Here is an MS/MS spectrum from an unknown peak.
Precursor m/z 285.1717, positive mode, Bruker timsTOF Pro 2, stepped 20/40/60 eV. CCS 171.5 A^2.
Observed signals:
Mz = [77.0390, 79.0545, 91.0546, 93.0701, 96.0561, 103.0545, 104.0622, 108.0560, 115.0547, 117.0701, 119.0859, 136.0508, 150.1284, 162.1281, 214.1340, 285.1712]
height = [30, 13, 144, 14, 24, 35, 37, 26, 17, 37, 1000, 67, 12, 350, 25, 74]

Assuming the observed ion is [M+H]+, M is 285.1717 - 1.0073 = 284.1644 Da.
Q: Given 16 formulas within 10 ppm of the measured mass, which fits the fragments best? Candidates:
C13H21FN4O2 -1.5 ppm, 97%
C16H20N4O +2.5 ppm, 99%
C13H24N4OS -9.4 ppm, 97%
Fragment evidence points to C16H20N4O; deviation +2.5 ppm, 9 rings plus double bonds.
Fragment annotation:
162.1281 C11H16N+, loss of C5H5N3O
136.0508 C6H6N3O+, loss of C10H15N
119.0859 C9H11+, loss of C7H10N4O
117.0701 C9H9+, loss of C7H12N4O
104.0622 C8H8+, loss of C8H13N4O
103.0545 C8H7+, loss of C8H14N4O
91.0546 C7H7+, loss of C9H14N4O; benzyl/tropylium
Putative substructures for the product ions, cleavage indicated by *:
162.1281 *CN(C)Cc1cc(C)cc(C)c1
136.0508 *CC(=O)Nc1cccnn1
119.0859 *Cc1cc(C)cc(C)c1
117.0701 *Cc1cc(C)cc(C)c1
Identified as 2-{[(3,5-dimethylphenyl)methyl](methyl)amino}-N-(pyridazin-3-yl)acetamide (C16H20N4O); SMILES: Cc1cc(C)cc(CN(C)CC(=O)Nc2cccnn2)c1
